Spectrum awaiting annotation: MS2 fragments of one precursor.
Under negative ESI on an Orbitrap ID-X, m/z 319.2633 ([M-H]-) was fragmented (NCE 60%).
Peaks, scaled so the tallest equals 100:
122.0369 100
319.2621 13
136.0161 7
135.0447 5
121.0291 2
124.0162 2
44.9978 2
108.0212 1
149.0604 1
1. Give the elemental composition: C21H36O2
2. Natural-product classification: Polyketides; Aromatic polyketides
3. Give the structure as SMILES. CCCCCCCCCCCCCCCc1cccc(O)c1O
4. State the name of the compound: 3-Pentadecylcatechol
5. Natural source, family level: Anacardiaceae
